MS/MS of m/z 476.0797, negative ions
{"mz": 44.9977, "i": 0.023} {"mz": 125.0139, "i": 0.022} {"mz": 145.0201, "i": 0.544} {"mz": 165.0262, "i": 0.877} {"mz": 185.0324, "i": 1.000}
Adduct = [M+HCOO]-
Formula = C17H11F6N5O2
Precursor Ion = C18H12F6N5O4-
Smiles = O=C(NCc1ccc(OC(F)(F)F)cc1)c1nnn(-c2ccc(C(F)(F)F)cc2)n1
Instrument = Orbitrap ID-X
Collision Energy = NCE 60%
